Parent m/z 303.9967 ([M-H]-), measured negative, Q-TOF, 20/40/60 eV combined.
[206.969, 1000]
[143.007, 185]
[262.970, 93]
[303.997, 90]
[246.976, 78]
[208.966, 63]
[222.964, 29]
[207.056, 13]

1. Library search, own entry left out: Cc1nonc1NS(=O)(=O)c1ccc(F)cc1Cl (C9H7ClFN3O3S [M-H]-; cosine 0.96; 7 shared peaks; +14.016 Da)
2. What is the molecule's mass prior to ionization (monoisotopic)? 305.0037
3. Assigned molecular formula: C10H9ClFN3O3S
4. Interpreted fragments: 206.969 C7H5ClFO2S-; 143.007 C7H5ClF-
5. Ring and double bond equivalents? 7
6. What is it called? 2-chloro-4-fluoro-5-methyl-N-(4-methyl-1,2,5-oxadiazol-3-yl)benzene-1-sulfonamide
7. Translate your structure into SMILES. c1(Cl)cc(F)c(C)cc1S(=O)(=O)Nc1nonc1C
